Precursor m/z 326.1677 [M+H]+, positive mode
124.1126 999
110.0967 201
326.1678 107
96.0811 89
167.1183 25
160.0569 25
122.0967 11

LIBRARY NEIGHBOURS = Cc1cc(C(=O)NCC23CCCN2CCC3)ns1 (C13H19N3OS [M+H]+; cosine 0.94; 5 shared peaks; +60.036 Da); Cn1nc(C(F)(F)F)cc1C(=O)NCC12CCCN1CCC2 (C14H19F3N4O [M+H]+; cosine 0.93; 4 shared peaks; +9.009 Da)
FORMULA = C16H21F2N3O2
FRAGMENTS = 124.1126 C8H14N+; 110.0967 C7H12N+; 96.0811 C6H10N+
GROUPS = amide, tertiary amine, pyridine, pyrrolidine
NAME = 4-(2,2-difluoroethoxy)-N-[(hexahydro-1H-pyrrolizin-7a-yl)methyl]pyridine-2-carboxamide
SMILES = O=C(NCC12CCCN1CCC2)c1cc(OCC(F)F)ccn1
INSTRUMENT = Bruker timsTOF Pro 2
COLLISION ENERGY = 40 eV
CCS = 178.6
